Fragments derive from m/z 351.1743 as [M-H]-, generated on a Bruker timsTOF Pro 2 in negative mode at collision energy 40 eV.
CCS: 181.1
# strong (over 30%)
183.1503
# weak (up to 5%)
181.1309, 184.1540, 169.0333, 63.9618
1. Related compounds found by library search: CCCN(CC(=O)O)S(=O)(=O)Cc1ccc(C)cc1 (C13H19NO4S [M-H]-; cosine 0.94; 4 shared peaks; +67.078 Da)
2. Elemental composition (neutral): C18H28N2O3S
3. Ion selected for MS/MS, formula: C18H27N2O3S-
4. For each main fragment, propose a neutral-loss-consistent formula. 183.1503 C10H19N2O-, 169.0333 C8H9O2S-
5. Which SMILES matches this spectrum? Cc1cccc(CS(=O)(=O)N2CCCC(CNC(=O)C(C)C)C2)c1
